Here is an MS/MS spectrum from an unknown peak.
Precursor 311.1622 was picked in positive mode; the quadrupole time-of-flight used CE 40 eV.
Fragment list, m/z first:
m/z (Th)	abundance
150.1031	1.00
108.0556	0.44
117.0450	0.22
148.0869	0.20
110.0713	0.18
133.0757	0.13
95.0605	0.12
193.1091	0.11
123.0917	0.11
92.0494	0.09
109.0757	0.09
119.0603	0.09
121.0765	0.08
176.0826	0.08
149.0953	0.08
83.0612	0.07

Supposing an [M+H]+ ion, M works out to 311.1622 - 1.0073 = 310.1549 Da.
Mass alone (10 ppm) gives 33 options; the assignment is C16H18N6O, error +2.3 ppm, RDBE 11.
Given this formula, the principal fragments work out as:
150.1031 C8H12N3+, loss of C8H7N3O
148.0869 C8H10N3+, loss of C8H9N3O
133.0757 C8H9N2+, loss of C8H10N4O
117.0450 C7H5N2+, loss of C9H14N4O
110.0713 C5H8N3+, loss of C11H11N3O
108.0556 C5H6N3+, loss of C11H13N3O
95.0605 C5H7N2+, loss of C11H12N4O
Rough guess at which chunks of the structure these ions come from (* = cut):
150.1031 *C1CCN(c2cnn(C)c2)C1
148.0869 *C1CCN(c2cnn(C)c2)C1
117.0450 *c1ccc(C#N)c(C)n1
Spectrum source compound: Cc1nc(C(=O)NC2CCN(c3cnn(C)c3)C2)ccc1C#N, C16H18N6O.
